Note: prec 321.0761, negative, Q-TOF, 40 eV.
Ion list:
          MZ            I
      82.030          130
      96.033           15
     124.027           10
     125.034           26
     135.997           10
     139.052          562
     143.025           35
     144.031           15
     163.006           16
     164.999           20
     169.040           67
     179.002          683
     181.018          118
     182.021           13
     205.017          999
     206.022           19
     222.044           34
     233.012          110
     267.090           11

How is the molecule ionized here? [M-H]-. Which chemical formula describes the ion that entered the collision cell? C14H14ClN4O3-. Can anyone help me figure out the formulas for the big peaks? 181.018 C8H6ClN2O-, 139.052 C6H7N2O2-. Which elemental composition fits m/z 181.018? C8H6ClN2O-. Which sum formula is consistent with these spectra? C14H15ClN4O3. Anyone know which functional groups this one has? amide, aniline nitrogen, benzene ring, pyrimidine, aryl chloride. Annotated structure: Cn1c(CNc2cc(Cl)ccc2C(N)=O)cc(=O)n(C)c1=O. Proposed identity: 4-chloro-2-{[(1,3-dimethyl-2,6-dioxo-1,2,3,6-tetrahydropyrimidin-4-yl)methyl]amino}benzamide.
